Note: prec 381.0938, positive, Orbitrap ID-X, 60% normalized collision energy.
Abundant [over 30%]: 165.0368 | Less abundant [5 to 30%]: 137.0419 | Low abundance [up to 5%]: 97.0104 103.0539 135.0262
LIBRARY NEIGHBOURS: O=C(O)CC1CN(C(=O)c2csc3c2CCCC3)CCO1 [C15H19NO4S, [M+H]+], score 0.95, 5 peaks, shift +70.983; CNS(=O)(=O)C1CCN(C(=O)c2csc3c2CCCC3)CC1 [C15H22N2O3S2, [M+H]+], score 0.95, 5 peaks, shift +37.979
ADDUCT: [M+H]+
FORMULA: C17H20N2O4S2
FRAGMENTS: 165.0368 C9H9OS+; 137.0419 C8H9S+
SMILES: COc1ccc(NC(=O)c2csc3c2CCCC3)cc1NS(C)(=O)=O
